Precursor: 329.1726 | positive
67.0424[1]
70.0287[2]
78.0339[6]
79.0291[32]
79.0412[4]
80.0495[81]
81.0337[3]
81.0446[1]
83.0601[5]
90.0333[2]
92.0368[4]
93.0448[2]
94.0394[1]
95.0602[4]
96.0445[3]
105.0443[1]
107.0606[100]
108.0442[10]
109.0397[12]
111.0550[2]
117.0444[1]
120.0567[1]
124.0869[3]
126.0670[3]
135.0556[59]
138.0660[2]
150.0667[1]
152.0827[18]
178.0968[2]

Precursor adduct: [M+H]+. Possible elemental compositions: C16H20N6O2 (+1.7 ppm), C15H24F4O3 (-2.5 ppm), C24H21F (+7.9 ppm); 45 CHNOPSFCl formulas within 10 ppm. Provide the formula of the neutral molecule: C16H20N6O2. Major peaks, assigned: 135.0556 C7H7N2O+, 107.0606 C6H7N2+, 80.0495 C5H6N+. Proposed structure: CCc1ncncc1C(=O)N1CCN(c2nccc(OC)n2)CC1. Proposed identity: 2-[4-(4-ethylpyrimidine-5-carbonyl)piperazin-1-yl]-4-methoxypyrimidine. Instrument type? Bruker timsTOF Pro 2. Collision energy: 60 eV. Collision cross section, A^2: 180.9.
